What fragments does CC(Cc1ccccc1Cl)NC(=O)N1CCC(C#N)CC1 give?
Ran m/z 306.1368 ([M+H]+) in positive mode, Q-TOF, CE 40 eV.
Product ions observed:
mz: [67.054, 68.050, 77.039, 82.065, 84.081, 93.057, 94.065, 109.076, 110.060, 111.092, 125.016, 137.071]
i: [9, 7, 3, 2, 6, 3, 63, 5, 3, 45, 100, 44]
ann: ["C5H7+", "C4H6N+", "C6H5+", "C5H8N+", "C5H10N+", "C6H7N+", "C6H8N+", "C6H9N2+", "C6H8NO+", "C6H11N2+", "C7H6Cl+", "C7H9N2O+"]
CCS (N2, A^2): 169.9
